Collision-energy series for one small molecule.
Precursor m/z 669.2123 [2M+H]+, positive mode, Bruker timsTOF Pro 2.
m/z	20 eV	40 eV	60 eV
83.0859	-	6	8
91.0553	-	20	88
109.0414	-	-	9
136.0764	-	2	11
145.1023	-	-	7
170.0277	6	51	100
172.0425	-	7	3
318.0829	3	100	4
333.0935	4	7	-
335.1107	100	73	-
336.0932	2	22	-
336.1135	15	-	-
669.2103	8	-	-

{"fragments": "318.0829 C13H20NO4S2+, 170.0277 C7H8NO2S+, 91.0553 C7H7+", "formula": "C13H22N2O4S2", "smiles": "CC(C)(C)CCS(=O)(=O)NCc1cccc(S(N)(=O)=O)c1"}
